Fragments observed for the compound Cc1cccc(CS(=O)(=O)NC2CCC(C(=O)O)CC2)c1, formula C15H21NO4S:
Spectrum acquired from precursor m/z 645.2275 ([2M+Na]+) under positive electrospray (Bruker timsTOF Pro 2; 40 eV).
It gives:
|n|m/z|relative abundance|ion|
|:---|:---|:---|:---|
|1|105.0714|22|C8H9+|
|2|148.0749|5||
|3|334.1090|100|C15H21NNaO4S+|
Collision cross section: 239.6
